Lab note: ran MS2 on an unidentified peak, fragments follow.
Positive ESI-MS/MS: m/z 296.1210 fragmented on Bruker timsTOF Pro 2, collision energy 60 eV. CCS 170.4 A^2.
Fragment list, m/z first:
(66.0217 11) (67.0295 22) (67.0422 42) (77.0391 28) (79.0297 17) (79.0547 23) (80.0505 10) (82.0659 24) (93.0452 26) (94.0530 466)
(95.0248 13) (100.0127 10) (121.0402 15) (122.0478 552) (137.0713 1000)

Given [M+H]+, one obtains M = 296.1210 - 1.0073 = 295.1137 Da.
Taking C14H15F2N3O2 from the 28 candidates at 10 ppm (+1.7 ppm error, RDBE 8).
The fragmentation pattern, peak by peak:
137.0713 C7H9N2O+, loss of C7H7F2NO
122.0478 C6H6N2O+, loss of C8H10F2NO
94.0530 C5H6N2+, loss of C9H10F2NO2
Cleavage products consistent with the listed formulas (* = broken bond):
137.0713 *C(=O)c1cc(C(C)C)[nH]n1
What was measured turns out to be COc1c(F)cc(NC(=O)c2cc(C(C)C)[nH]n2)cc1F, i.e. C14H15F2N3O2.
